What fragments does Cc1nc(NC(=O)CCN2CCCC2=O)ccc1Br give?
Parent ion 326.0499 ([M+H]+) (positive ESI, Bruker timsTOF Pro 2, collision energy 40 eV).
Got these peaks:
"70.0651","80"
"98.0603","1000"
"140.0711","107"
"169.9605","108"
"186.9870","86"
"222.9872","144"
"240.9978","91"
